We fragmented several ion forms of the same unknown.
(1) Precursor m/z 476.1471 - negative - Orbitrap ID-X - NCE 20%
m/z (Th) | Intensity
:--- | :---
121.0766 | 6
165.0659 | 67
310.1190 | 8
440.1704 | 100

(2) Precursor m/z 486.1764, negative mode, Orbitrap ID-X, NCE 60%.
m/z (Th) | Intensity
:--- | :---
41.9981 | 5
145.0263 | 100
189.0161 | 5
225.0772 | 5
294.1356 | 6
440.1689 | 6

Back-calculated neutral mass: 441.1777 from 476.1471 as [M+Cl]-; 441.1782 from 486.1764 as [M+HCOO]-.
formula	C23H22F3N5O
fragments	from the [M+Cl]- precursor, 440.1704 C23H21F3N5O-
smiles	CN1CCN(c2ccc(-c3cccc(NC(=O)c4ccc(C(F)(F)F)cc4)c3)nn2)CC1
